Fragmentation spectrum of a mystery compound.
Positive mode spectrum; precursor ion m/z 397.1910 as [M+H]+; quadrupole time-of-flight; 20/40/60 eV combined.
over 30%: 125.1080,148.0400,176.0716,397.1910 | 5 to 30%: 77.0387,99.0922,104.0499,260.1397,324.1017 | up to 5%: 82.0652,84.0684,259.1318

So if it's [M+H]+, the molecule itself is 397.1910 - 1.0073 = 396.1837 Da.
Accurate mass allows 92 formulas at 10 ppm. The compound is C18H28N4O4S (+1.5 ppm, 7 rings plus double bonds).
Annotated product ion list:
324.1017 C14H18N3O4S+, loss of diethylamine (C4H11N)
260.1397 C14H18N3O2+, loss of C4H11NO2S
176.0716 C10H10NO2+, loss of C8H19N3O2S
148.0400 C8H6NO2+, loss of C10H23N3O2S
125.1080 C7H13N2+, loss of C11H16N2O4S
99.0922 C5H11N2+, loss of C13H18N2O4S
77.0387 C6H5+, loss of C12H24N4O4S; phenyl
Interpreted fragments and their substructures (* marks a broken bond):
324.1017 *S(=O)(=O)N1CCN(CCCn2c(=O)oc3ccccc32)CC1
260.1397 *N1CCN(CCCn2c(=O)oc3ccccc32)CC1
176.0716 *CCCn1c(=O)oc2ccccc21
148.0400 *Cn1c(=O)oc2ccccc21
It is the C18H28N4O4S compound drawn as CCN(CC)S(=O)(=O)N1CCN(CCCn2c(=O)oc3ccccc32)CC1.
